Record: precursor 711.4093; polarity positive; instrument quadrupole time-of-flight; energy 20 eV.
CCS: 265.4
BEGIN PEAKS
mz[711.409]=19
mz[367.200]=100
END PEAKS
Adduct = [2M+Na]+
Formula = C20H28N2O3
Fragments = 367.200 C20H28N2NaO3+
